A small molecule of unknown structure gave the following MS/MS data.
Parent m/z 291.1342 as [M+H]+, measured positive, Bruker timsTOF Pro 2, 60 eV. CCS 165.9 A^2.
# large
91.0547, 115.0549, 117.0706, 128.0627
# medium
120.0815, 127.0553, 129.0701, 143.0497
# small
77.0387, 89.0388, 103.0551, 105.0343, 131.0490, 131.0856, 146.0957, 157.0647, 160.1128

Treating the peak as [M+H]+ leaves a neutral of 291.1342 - 1.0073 = 290.1269 Da.
Note: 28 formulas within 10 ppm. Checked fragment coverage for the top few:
C15H18N2O4 +0.9 ppm, 100%
C8H15FN8O3 +6.2 ppm, 100%
C15H19ClN4 -10.0 ppm, 100%
Equal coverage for C15H18N2O4 and C15H19ClN4 in the MS/MS; the formula we report is C15H18N2O4 (+0.9 ppm, RDBE 8).
Explaining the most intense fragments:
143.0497 C10H7O+, loss of C5H12N2O3
128.0627 C10H8+, loss of C5H11N2O4
117.0706 C9H9+, loss of C6H10N2O4
115.0549 C9H7+, loss of C6H12N2O4
91.0547 C7H7+, loss of C8H12N2O4; benzyl/tropylium
Bond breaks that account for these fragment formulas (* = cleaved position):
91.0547 *C(*)c1ccccc1
The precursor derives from 2-[(1-methyl-6-oxo-2-phenylpiperidin-3-yl)formamido]acetic acid (C15H18N2O4), SMILES C(NC(=O)C1CCC(=O)N(C)C1c1ccccc1)C(=O)O.
